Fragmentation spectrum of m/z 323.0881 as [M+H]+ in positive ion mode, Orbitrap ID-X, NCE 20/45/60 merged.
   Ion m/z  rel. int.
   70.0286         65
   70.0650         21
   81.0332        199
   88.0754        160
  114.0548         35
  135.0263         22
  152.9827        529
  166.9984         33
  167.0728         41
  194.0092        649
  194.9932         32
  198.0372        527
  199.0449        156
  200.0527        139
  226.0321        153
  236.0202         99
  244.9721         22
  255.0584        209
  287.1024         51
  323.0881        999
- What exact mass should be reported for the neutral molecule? 322.0810
- For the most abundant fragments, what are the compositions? 236.0202 C11H10NOS2+; 194.0092 C9H8NS2+; 88.0754 C4H10NO+; 81.0332 C5H5O+; 70.0286 C3H4NO+
- Which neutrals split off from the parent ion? C4H9NO (morpholine) to 236.0202
- Deduce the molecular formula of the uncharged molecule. C15H18N2O2S2
- Give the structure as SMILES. Cc1nc(-c2cccs2)c(CCC(=O)N2CCOCC2)s1
